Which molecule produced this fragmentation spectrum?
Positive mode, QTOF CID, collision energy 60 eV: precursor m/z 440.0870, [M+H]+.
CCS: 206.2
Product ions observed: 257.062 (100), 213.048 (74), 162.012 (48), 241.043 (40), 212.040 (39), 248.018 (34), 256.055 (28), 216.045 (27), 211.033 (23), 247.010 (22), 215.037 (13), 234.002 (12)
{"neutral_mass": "439.0791", "formula": "C19H22ClN3O3S2", "rdbe": "10", "groups": "amide; benzene ring; thiophene; pyrazole; aryl chloride", "smiles": "Cc1nn(-c2ccccc2Cl)c2sc(C(=O)NC(C)(C)CCS(C)(=O)=O)cc12", "name": "1-(2-chlorophenyl)-N-(4-methanesulfonyl-2-methylbutan-2-yl)-3-methyl-1H-thieno[2,3-c]pyrazole-5-carboxamide"}
